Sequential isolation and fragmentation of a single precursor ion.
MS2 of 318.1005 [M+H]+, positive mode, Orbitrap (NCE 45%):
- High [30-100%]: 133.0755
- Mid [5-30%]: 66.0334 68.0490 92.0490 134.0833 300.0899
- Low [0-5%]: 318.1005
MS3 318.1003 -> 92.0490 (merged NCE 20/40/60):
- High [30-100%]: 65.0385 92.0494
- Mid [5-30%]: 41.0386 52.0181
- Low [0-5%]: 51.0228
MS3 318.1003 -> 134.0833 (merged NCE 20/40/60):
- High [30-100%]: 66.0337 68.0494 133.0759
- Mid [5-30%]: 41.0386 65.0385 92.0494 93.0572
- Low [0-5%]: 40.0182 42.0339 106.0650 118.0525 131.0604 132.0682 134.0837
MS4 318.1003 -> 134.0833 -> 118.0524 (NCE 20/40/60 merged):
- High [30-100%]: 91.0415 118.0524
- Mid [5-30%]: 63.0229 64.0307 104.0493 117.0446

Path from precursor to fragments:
C16H17ClN3O2+ -(C10H11ClN2O2)-> C6H6N+
C16H17ClN3O2+ -(C8H7ClNO2)-> C8H10N2+ -(CH4)-> C7H6N2+
Formula	C16H16ClN3O2
Smiles	COc1ccc(NC(=O)c2cc(C)nc(C3CC3)n2)cc1Cl
